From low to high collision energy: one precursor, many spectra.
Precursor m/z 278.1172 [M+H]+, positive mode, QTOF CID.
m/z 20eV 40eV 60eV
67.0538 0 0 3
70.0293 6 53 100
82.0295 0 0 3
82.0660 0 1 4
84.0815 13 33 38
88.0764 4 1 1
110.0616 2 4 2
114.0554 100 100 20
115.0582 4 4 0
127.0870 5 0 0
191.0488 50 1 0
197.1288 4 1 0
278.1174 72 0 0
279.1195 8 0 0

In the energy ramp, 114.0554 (C5H8NO2+) starts as the base peak and 70.0293 (C3H4NO+) ends as it.
Give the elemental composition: C10H19N3O4S
SMILES: NS(=O)(=O)C1CCCN(C(=O)N2CCOCC2)C1
